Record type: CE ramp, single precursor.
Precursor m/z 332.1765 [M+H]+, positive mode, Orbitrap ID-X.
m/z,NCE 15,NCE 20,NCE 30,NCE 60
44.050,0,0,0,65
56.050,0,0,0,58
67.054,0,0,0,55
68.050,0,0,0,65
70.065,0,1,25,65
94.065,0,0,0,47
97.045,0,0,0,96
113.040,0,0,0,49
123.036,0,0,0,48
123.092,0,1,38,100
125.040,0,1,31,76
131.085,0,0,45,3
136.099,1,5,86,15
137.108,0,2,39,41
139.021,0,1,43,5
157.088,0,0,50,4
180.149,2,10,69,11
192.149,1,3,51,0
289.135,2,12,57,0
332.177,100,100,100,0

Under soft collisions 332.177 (C18H23FN3O2+) leads; under hard collisions 123.092 (C7H11N2+) leads.
Q: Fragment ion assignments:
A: 289.135 C16H18FN2O2+; 192.149 C11H18N3+; 180.149 C10H18N3+; 157.088 C11H11N+; 137.108 C8H13N2+; 136.099 C8H12N2+; 125.040 C7H6FO+; 123.092 C7H11N2+
Q: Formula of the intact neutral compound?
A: C18H22FN3O2
Q: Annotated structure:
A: N#CC1CCC(N2CCN(C(=O)COc3ccc(F)cc3)CC2)C1
